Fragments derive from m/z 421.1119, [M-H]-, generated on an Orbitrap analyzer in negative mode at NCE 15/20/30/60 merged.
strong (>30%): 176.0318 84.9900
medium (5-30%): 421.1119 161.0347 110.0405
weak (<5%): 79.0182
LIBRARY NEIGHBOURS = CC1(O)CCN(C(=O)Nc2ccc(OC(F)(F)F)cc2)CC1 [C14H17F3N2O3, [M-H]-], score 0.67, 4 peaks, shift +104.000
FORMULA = C19H17F3N4O4
FRAGMENTS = 84.9900 CF3O-
RDBE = 12
GROUPS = urea; benzene ring; furan; trifluoromethyl
SMILES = O=c1ccc(-c2ccco2)nn1CCCNC(=O)Nc1ccc(OC(F)(F)F)cc1
